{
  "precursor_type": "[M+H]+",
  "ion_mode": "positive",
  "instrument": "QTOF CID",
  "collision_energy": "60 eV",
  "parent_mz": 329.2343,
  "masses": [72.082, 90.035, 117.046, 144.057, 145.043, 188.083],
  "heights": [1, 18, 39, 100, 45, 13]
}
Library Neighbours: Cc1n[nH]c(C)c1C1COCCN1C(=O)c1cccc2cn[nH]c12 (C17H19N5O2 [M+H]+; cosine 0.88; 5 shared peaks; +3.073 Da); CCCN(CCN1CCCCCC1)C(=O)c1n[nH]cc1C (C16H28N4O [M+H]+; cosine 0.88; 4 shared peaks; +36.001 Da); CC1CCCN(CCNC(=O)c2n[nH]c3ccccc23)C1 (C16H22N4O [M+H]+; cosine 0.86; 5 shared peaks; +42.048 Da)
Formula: C19H28N4O
Groups: amide, tertiary amine, benzene ring, pyrazole
Smiles: C(CN(CC1CCCCC1)C(=O)c1cccc2cn[nH]c12)N(C)C
